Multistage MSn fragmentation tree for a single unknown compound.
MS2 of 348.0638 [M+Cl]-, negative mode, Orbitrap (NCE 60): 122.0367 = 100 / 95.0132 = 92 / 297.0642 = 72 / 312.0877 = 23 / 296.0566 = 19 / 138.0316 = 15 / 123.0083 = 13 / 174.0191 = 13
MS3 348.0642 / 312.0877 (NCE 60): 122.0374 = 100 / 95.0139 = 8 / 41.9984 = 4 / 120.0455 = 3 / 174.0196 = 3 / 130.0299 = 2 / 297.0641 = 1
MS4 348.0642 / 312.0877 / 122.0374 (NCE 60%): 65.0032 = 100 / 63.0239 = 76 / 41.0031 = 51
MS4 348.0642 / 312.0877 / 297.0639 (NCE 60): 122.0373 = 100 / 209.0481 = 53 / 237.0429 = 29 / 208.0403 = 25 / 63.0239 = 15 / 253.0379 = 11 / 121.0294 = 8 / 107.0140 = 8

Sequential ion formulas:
C17H15ClNO5-, minus ClH gives C17H14NO5-, minus C10H8NO3 gives C7H6O2-
C17H15ClNO5-, minus ClH gives C17H14NO5-, minus CH3 gives C16H11NO5-
Best-fit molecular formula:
C17H15NO5
What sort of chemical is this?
Isocoumarans
Output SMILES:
COc1cc(OC)cc(C(=O)Nc2ccc3c(c2)COC3=O)c1
